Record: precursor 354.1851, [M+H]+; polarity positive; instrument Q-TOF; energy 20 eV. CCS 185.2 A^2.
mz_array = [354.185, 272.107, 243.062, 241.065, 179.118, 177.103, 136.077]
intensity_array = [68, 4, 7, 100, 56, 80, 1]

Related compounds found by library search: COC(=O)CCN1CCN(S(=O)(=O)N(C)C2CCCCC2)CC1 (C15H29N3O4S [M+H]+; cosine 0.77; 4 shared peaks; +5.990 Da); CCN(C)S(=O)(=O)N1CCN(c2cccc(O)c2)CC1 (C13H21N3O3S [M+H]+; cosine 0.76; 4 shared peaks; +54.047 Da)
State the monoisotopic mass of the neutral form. 353.1773
Formula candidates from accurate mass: C17H27N3O3S (+1.4 ppm), C13H26F2N5O2P (-3.9 ppm), C10H24FN9O2S (+5.8 ppm), C16H30Cl2FN3 (-6.4 ppm), C13H23N9OS (+9.0 ppm); 42 CHNOPSFCl formulas within 10 ppm
Write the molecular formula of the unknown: C17H27N3O3S
Report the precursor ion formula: C17H28N3O3S+
Fragment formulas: 241.065 C10H13N2O3S+; 179.118 C10H15N2O+; 177.103 C10H13N2O+
Lost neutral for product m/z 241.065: C7H15N
SMILES: CN(C1CCCCC1)S(=O)(=O)N1CCN(c2cccc(O)c2)CC1
